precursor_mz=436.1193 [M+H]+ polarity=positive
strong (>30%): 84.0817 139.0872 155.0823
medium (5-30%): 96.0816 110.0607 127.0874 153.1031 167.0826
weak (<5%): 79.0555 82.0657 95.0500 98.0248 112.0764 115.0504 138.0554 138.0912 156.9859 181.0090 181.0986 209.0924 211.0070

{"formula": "C19H19ClFN5O4", "fragments": "127.0874 C6H11N2O+, 96.0816 C6H10N+, 84.0817 C5H10N+", "smiles": "O=C(CCN1C(=O)NC2(CCCC2)C1=O)NCc1noc(-c2ccc(Cl)cc2F)n1", "instrument": "Bruker timsTOF Pro 2", "collision_energy": "60 eV", "ccs": "205.9"}
